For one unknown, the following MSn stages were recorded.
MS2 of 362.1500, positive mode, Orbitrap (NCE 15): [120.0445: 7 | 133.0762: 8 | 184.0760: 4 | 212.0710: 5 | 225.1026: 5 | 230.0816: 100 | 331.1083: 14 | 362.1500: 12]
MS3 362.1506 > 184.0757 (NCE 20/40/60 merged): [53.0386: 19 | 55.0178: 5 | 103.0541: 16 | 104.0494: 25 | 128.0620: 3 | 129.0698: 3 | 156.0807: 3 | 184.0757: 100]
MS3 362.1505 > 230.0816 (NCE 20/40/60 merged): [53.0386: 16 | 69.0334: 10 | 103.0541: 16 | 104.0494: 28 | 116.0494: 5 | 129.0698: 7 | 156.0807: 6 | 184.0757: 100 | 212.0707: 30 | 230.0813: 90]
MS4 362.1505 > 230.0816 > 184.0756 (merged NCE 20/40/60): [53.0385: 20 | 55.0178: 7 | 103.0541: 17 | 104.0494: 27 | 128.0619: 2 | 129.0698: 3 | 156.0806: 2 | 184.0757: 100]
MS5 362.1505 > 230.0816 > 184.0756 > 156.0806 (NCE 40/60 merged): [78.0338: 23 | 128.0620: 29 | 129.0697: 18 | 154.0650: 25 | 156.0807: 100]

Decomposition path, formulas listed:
C21H20N3O3+ -(C9H10N2O2)-> C12H10NO+
ADDUCT: [M+H]+
FORMULA: C21H19N3O3
SMILES: CNC(=O)c1cccc(NC(=O)c2nc(-c3ccccc3)oc2C2CC2)c1
